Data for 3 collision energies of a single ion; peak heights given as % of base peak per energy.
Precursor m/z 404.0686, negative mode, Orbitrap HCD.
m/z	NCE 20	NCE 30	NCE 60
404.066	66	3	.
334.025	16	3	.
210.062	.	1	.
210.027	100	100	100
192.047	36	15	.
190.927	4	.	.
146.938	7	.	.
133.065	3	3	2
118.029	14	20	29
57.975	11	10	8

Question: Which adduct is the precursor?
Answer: [M-H]-
Question: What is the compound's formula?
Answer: C19H14F3N3O2S
Question: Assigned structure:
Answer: CC1(C)C(=O)N(c2ccc(C#N)c(C(F)(F)F)c2)C(=S)N1c1ccc(O)cc1
